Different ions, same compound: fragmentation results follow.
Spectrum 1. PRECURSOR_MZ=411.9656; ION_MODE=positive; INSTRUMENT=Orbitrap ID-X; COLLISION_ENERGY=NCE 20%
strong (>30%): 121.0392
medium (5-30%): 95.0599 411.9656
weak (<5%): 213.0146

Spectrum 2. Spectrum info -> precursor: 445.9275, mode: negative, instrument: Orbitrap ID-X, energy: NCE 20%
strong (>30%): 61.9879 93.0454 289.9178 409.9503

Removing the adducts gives 410.9583 from 411.9656 as [M+H]+, 410.9581 from 445.9275 as [M+Cl]-.
Which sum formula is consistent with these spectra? C15H15Br2N3O. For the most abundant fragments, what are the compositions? from the [M+H]+ precursor, 121.0392 C6H5N2O+; 95.0599 C5H7N2+. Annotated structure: CC(C)c1cc(Br)c(NC(=O)Nc2cccnc2)c(Br)c1.
